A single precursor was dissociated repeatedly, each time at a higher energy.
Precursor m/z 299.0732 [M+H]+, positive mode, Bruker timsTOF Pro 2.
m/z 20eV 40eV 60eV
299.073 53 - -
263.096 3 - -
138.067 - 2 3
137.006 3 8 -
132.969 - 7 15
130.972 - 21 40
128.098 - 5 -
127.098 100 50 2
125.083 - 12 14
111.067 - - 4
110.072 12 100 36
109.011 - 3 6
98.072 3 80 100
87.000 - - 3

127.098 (C5H11N4+) is most intense at low collision energy but is overtaken by 98.072 (C4H8N3+) at high collision energy.
{"fragments": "130.972 C5H4ClS+; 127.098 C5H11N4+; 125.083 C5H9N4+; 110.072 C5H8N3+; 98.072 C4H8N3+", "formula": "C12H15ClN4OS", "smiles": "Cc1nnc(CNC(=O)CCc2ccc(Cl)s2)n1C"}
